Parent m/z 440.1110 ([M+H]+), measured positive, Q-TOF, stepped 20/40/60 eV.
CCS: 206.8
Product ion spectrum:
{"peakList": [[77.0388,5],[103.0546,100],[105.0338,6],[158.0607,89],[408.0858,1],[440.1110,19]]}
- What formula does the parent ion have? C22H22N3O3S2+
- Any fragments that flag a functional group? 77.0388 = phenyl
- Formula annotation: C22H21N3O3S2
- What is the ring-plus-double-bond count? 14
- Annotation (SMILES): COCCn1c(SCc2ncc(-c3ccccc3)o2)nc2sc3c(c2c1=O)CCC3
